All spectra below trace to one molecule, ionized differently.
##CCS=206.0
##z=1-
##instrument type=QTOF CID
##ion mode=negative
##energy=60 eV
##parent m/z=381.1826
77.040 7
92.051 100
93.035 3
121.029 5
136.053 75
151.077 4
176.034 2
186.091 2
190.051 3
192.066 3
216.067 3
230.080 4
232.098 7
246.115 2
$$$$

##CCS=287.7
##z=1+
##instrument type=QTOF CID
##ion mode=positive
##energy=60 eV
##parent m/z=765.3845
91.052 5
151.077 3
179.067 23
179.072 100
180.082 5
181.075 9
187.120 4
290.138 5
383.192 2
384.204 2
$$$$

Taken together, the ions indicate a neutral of 382.1899 from 381.1826 as [M-H]-; 382.1886 from 765.3845 as [2M+H]+.
1. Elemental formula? C22H26N2O4
2. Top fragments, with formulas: from the [2M+H]+ precursor, 290.138 C16H20NO4+, 179.072 C10H11O3+, 151.077 C9H11O2+, 91.052 C7H7+
3. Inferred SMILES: COc1cc(C(=O)N2CCC(C(=O)Nc3ccccc3)CC2)cc(OC)c1C
